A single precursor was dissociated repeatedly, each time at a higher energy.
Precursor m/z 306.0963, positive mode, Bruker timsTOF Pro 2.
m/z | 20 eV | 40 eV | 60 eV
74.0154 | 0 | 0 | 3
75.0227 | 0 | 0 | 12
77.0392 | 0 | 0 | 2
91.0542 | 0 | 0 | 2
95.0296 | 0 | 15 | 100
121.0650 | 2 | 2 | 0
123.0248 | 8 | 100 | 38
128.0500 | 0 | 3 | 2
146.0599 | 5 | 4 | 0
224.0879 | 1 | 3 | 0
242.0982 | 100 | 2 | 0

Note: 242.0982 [C15H13FNO+] is the top peak at low CE, replaced by 95.0296 [C6H4F+] once the energy is high.
{"adduct": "[M+H]+", "fragments": "242.0982 C15H13FNO+, 123.0248 C7H4FO+, 95.0296 C6H4F+, 75.0227 C6H3+", "formula": "C16H16FNO2S", "smiles": "c1c(F)cccc1C(=O)Nc1cccc(CS(C)=O)c1C"}
